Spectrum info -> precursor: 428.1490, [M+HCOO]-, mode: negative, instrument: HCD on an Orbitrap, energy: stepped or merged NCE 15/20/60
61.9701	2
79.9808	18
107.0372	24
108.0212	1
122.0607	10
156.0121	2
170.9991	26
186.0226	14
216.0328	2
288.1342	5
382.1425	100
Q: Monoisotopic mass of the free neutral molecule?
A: 383.1515
Q: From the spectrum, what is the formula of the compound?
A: C17H25N3O5S
Q: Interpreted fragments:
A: 382.1425 C17H24N3O5S-, 170.9991 C6H5NO3S-, 107.0372 C6H5NO-
Q: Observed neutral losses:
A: CH2O2 (formic acid from the adduct) to 382.1425
Q: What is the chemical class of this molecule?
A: Benzenesulfonamides
Q: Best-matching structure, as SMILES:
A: C=CCN1CCCC1CNC(=O)c1cc(S(N)(=O)=O)cc(OC)c1OC
Q: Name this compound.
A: Veralipride
